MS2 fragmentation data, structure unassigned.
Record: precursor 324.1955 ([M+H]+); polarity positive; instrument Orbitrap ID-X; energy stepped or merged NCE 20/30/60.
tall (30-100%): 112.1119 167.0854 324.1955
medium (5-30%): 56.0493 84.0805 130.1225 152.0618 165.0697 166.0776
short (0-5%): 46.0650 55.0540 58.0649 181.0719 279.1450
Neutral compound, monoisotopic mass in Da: 323.1885
Calculated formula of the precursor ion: C21H26NO2+
Which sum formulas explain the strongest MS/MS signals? 167.0854 C13H11+; 166.0776 C13H10+; 165.0697 C13H9+; 152.0618 C12H8+; 130.1225 C7H16NO+; 112.1119 C7H14N+; 84.0805 C5H10N+; 56.0493 C3H6N+
Peak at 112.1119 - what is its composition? C7H14N+
Mass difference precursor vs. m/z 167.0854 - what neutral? C8H15NO2
Is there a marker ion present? 84.0805 = tetrahydropyridinium (piperidine type)
Empirical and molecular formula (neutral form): C21H25NO2
Q: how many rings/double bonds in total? 10
Compound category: Diphenylmethanes
What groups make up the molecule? ester; tertiary amine; benzene ring; piperidine
Chemical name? piperidolate
What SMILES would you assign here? CCN1CCCC(OC(=O)C(c2ccccc2)c2ccccc2)C1
